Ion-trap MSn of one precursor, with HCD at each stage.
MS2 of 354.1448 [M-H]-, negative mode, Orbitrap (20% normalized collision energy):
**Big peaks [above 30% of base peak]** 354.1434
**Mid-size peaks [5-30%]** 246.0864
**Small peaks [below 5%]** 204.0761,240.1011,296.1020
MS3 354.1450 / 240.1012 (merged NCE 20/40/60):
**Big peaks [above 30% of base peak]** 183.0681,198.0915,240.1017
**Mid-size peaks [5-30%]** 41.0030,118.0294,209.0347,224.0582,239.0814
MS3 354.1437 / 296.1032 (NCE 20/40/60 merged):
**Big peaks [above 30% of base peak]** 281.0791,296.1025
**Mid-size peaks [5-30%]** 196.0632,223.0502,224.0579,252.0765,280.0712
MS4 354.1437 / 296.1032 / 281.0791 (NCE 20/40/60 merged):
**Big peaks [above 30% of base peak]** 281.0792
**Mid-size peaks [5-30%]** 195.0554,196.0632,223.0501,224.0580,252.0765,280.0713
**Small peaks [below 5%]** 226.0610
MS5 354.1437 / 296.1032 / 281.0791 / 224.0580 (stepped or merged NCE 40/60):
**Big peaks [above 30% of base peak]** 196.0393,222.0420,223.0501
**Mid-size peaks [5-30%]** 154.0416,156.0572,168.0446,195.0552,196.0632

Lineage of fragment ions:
C19H20N3O4-, minus C3H6O gives C16H14N3O3-, minus CH3 gives C15H11N3O3-, minus C2H3NO gives C13H8N2O2-
Formula	C19H21N3O4
Smiles	c12c(n(C)c(=O)n(C)c1=O)NC(C)C(C(C)=O)=C2c1ccc(OC)cc1
